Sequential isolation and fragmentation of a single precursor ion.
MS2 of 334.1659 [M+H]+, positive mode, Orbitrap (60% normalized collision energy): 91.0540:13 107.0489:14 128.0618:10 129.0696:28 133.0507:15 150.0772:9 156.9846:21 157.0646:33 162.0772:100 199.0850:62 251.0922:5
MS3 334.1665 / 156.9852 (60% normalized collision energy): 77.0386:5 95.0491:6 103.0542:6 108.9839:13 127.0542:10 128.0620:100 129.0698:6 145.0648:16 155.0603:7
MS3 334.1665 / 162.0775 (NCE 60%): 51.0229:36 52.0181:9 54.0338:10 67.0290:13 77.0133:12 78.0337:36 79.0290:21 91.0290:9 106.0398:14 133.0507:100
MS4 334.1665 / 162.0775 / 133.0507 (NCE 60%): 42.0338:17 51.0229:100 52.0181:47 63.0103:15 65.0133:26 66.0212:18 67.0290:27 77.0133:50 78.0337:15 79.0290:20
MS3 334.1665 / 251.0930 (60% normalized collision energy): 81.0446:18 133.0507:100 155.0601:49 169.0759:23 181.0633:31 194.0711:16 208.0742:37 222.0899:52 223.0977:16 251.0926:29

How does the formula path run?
C19H20N5O+, minus C12H12O gives C7H8N5+, minus CH3N gives C6H5N4+
C19H20N5O+, minus C5H9N gives C14H11N4O+
{"formula": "C19H19N5O", "smiles": "Cn1ncc2c(N3CCCC4(C=Cc5ccccc5O4)C3)ncnc21"}
